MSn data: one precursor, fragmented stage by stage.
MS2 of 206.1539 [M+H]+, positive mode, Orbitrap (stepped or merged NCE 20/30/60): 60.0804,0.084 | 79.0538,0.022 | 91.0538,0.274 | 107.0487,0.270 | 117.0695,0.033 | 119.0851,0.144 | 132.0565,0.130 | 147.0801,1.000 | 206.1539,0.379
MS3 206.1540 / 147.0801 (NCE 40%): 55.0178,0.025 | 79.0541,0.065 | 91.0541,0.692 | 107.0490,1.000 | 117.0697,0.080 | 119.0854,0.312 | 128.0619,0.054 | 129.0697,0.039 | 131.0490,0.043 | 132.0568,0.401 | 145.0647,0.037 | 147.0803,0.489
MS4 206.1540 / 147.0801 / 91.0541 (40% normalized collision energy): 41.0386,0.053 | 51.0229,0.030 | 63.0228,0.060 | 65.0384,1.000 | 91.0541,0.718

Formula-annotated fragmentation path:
C13H20NO+, minus C3H9N gives C10H11O+, minus C3H4O gives C7H7+
Formula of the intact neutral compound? C13H19NO. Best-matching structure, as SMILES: CCCNC1CCc2c(O)cccc2C1.
